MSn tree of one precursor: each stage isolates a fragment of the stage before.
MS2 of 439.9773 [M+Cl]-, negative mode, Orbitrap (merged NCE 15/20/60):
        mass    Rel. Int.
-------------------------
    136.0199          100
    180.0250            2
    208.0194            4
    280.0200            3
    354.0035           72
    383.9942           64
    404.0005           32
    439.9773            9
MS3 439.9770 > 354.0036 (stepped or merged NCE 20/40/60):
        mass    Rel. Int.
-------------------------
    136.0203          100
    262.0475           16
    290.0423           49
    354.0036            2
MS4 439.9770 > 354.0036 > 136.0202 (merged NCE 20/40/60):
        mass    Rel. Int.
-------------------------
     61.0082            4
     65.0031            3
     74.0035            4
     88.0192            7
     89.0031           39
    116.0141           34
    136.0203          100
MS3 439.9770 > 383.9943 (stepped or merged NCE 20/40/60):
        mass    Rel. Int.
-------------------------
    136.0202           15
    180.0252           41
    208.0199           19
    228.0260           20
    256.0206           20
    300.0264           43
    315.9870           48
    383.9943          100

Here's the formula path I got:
C16H8ClF5NO4S- -(CHClF2)-> C15H7F3NO4S- -(C8H4F2O3S)-> C7H3FNO-
C16H8ClF5NO4S- -(ClFH2)-> C16H6F4NO4S-
Question: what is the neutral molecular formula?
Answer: C16H8F5NO4S
Question: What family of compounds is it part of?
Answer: Organic oxygen compounds > Organooxygen compounds > Ethers
Question: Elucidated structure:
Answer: N#Cc1cc(F)cc(Oc2ccc3c(c2C(F)F)C(O)C(F)(F)S3(=O)=O)c1
Question: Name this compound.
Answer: HIF-2alpha-IN-1
